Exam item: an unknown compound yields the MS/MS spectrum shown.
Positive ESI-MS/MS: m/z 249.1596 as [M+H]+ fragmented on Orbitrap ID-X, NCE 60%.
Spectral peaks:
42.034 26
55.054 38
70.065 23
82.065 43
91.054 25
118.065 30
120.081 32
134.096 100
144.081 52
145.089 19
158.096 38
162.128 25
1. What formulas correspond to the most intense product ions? 158.096 C11H12N+, 144.081 C10H10N+, 134.096 C9H12N+, 120.081 C8H10N+, 118.065 C8H8N+, 82.065 C5H8N+, 55.054 C4H7+, 42.034 C2H4N+
2. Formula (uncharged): C14H20N2O2
3. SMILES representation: CCC1CN(C)c2ccccc2CN1CC(=O)O
